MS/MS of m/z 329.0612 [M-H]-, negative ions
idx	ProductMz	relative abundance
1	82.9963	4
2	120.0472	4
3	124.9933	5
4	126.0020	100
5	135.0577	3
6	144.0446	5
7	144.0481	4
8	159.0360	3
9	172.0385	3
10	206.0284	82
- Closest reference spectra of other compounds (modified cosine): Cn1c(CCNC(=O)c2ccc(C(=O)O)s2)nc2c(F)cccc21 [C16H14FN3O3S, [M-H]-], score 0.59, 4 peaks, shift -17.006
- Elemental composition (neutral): C16H14N2O4S
- Which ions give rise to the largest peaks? 206.0284 C10H8NO2S-, 126.0020 C5H4NOS-, 82.9963 C4H3S-
- In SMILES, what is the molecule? O=C(NCc1ccco1)c1ccc(C(=O)NCc2ccco2)s1
- MS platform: Bruker timsTOF Pro 2
- Energy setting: 40 eV
- Collision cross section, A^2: 185.6
